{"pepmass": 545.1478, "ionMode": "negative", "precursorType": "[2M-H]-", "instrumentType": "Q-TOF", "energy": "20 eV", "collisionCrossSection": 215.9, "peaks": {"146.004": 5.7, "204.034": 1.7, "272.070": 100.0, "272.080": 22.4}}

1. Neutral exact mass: 273.0783
2. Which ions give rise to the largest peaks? 272.070 C10H14N3O4S-, 146.004 C3H4N3O2S-
3. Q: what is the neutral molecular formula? C10H15N3O4S
4. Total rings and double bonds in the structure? 5
5. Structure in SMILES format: O=C(O)C1(CNS(=O)(=O)c2c[nH]cn2)CCCC1
